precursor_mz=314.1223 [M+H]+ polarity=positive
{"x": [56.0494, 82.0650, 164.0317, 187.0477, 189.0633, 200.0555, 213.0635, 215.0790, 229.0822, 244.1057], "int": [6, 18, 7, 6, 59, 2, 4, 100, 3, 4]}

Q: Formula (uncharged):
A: C13H14F3N5O
Q: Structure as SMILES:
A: FC(F)(F)c1ccc(N2CCN(Cc3nnco3)CC2)nc1
Q: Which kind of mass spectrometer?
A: Orbitrap ID-X
Q: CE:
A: NCE 60
